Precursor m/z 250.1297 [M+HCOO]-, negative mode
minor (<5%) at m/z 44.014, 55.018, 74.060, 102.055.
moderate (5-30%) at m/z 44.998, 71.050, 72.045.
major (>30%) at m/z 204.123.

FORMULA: C9H19NO4
NEUTRAL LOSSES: CH2O2 (formic acid from the adduct) to 204.123
CLASS: Fatty amides
SMILES: CC(C)(CO)C(O)C(=O)NCCCO
INSTRUMENT: Orbitrap ID-X
COLLISION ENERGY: NCE 15/20/60 merged
